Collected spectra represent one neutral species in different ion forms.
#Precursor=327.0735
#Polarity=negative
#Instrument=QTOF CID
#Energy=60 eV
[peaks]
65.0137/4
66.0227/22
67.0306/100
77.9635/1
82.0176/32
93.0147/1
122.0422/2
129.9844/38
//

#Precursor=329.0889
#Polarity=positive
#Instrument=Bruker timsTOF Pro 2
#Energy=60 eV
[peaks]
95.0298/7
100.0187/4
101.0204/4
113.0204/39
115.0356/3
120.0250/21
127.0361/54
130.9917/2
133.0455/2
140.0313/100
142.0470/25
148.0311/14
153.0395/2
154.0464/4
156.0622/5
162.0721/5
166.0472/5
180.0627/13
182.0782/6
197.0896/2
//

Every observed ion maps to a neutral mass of 328.0808 from 327.0735 as [M-H]-, 328.0816 from 329.0889 as [M+H]+.
Which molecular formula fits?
C13H14F2N4O2S
Label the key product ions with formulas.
from the [M-H]- precursor, 129.9844 C3H2N2O2S-; 67.0306 C3H3N2-; 66.0227 C3H2N2-; 65.0137 C3HN2-
Output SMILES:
O=S(=O)(NC1CCN(c2ccc(F)cc2F)C1)c1cn[nH]c1
